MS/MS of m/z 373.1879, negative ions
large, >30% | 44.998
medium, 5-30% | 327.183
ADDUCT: [M+HCOO]-
NEUTRAL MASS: 328.1899
FORMULA: C18H24N4O2
FRAGMENTS: 327.183 C18H23N4O2-
RDBE: 9
SMILES: O=C(NCCCc1ccccc1)Nc1cnn(C2CCOCC2)c1
INSTRUMENT: Orbitrap ID-X
COLLISION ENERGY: 20% (normalized)
